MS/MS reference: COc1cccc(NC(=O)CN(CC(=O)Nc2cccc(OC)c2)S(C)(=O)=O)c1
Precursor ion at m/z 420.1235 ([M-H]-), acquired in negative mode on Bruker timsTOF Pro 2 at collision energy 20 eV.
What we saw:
{63.9629, 22} <O2S->, {78.9860, 258} <CH3O2S->, {191.0828, 1000} <C10H11N2O2->, {217.0623, 246} <C11H9N2O3->, {340.1307, 656} <C18H18N3O4->, {420.1226, 26} <C19H22N3O6S->
Ion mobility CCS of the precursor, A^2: 195.5
